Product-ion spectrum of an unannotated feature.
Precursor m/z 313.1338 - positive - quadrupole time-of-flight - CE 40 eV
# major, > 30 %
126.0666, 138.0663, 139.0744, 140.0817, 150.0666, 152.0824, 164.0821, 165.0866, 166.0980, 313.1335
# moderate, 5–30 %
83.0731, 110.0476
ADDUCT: [M+H]+
NEUTRAL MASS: 312.1256
PRECURSOR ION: C13H21N4O3S+
FRAGMENTS: 166.0980 C8H12N3O+; 164.0821 C8H10N3O+; 152.0824 C7H10N3O+; 150.0666 C7H8N3O+; 140.0817 C6H10N3O+; 138.0663 C6H8N3O+; 126.0666 C5H8N3O+; 83.0731 C5H9N+
FORMULA: C13H20N4O3S
RDBE: 6
NAME: 1-(cyclopropanesulfonyl)-4-(4-methoxypyrimidin-2-yl)-1,4-diazepane
SMILES: C1CCN(c2nccc(OC)n2)CCN1S(=O)(=O)C1CC1
